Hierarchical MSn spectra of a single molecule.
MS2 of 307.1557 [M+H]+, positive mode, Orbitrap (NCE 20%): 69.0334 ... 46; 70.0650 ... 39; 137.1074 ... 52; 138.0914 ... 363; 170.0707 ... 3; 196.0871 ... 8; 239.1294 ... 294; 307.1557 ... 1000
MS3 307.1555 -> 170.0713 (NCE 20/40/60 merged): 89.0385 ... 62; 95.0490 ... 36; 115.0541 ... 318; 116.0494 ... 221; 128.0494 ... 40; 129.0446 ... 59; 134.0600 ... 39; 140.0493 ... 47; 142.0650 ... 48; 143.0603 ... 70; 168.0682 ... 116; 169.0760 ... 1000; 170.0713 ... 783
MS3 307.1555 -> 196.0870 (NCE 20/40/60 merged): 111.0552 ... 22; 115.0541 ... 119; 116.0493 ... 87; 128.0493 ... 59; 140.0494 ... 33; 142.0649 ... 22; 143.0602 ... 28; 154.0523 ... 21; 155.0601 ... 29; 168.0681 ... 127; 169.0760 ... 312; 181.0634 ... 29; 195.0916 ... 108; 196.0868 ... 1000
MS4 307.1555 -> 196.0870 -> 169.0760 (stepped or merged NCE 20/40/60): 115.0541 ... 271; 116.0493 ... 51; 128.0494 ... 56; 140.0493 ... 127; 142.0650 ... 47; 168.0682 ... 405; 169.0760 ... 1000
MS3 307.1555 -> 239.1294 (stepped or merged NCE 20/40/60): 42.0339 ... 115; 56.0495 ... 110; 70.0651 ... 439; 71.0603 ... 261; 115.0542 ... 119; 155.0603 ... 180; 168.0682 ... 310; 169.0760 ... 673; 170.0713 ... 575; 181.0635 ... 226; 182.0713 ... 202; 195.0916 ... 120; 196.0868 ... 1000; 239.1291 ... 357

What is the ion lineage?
C18H19N4O+ -(C8H11NO)-> C10H8N3+
C18H19N4O+ -(C6H9NO)-> C12H10N3+ -(CHN)-> C11H9N2+
C18H19N4O+ -(C4H4O)-> C14H15N4+
FORMULA: C18H18N4O
SMILES: c12ccccc1ncc(C#N)c2N1CCN(C(=O)C2CC2)CC1
